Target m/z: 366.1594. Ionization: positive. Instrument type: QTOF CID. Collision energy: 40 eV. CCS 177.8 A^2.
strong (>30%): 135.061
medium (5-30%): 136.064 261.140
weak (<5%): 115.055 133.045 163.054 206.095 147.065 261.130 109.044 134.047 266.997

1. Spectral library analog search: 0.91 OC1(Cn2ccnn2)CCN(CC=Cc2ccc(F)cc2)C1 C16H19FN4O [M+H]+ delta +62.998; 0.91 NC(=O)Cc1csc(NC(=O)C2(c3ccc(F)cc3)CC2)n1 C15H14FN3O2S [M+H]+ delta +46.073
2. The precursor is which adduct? [M+Na]+
3. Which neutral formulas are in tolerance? C19H22FN3O2 (+1.7 ppm), C11H26FN5O4S (+3.6 ppm), C14H22F5N3O (+5.5 ppm), C16H26FN3O2S (-8.2 ppm), C14H20F3N7 (-8.9 ppm); 43 CHNOPSFCl formulas within 10 ppm
4. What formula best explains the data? C19H22FN3O2
5. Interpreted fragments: 261.140 C15H18FN2O+; 135.061 C9H8F+; 115.055 C9H7+
6. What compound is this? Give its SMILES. c1(CN2CCN(C(=O)C3(c4ccc(F)cc4)CC3)CC2)cc(C)on1
